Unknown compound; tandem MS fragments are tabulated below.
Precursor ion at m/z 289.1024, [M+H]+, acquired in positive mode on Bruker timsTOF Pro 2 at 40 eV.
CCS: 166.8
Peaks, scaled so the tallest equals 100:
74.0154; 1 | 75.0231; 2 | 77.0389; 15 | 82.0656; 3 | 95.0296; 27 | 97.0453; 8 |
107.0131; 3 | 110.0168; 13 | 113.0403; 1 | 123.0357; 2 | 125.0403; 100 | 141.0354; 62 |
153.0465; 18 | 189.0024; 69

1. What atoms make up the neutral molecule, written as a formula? C12H17FN2O3S
2. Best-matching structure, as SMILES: COc1ccc(S(=O)(=O)N2CCCC(N)C2)cc1F
3. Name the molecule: (3R)-1-(3-fluoro-4-methoxybenzenesulfonyl)piperidin-3-amine
